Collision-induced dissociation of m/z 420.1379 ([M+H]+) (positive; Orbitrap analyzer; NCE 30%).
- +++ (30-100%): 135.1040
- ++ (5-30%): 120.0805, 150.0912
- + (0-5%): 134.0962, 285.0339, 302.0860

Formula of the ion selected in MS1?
C23H22N3O3S+
The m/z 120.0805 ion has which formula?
C8H10N+
What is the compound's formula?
C23H21N3O3S
What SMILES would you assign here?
c1(S(=O)(=O)N(C)c2ccccc2CC)ccccc1-c1nc(-c2ccccc2)no1
What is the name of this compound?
N-(2-ETHYLPHENYL)-N-METHYL-2-(3-PHENYL-1,2,4-OXADIAZOL-5-YL)BENZENE-1-SULFONAMIDE
